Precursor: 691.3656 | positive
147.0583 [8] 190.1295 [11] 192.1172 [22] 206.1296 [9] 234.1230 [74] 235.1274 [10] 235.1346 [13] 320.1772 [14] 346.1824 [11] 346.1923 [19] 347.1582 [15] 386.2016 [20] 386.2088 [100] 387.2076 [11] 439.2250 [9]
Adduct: [2M+H]+
Neutral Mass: 345.1801
Formula: C17H23N5O3
Fragments: 234.1230 C12H16N3O2+; 206.1296 C11H16N3O+
Smiles: CCN1C(=O)CCC(C(=O)N(C)Cc2ccon2)C1c1cnn(C)c1
Instrument: Bruker timsTOF Pro 2
Collision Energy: stepped 20/40/60 eV
Ccs: 258.3
